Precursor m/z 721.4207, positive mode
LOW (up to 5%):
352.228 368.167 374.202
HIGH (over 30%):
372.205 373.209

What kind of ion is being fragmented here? [2M+Na]+
Determine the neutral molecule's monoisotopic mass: 349.2154
Identify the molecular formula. C22H27N3O
Formula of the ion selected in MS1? C44H54N6NaO2+
Instrument: Bruker timsTOF Pro 2
Which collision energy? 40 eV
Collision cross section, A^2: 284.3
